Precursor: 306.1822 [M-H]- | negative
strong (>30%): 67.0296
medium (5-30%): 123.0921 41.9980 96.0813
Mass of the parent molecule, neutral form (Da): 307.1896. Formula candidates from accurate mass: C16H25N3O3 (-0.4 ppm), C9H25N9OS (-2.6 ppm), C10H26N7O2P (+3.0 ppm), C13H26FN3O4 (-4.1 ppm), C9H22FN9O2 (+4.6 ppm); 7 CHNOPSFCl formulas within 5 ppm. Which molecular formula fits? C16H25N3O3. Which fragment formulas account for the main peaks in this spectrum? 123.0921 C7H11N2-, 67.0296 C3H3N2-, 41.9980 CNO-. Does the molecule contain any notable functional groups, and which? carboxylic acid, amide, pyrazole. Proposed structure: CC(C)(C)n1cc(C(=O)NC2(C(=O)O)CCCCCC2)cn1. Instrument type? Orbitrap ID-X. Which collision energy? NCE 60%.
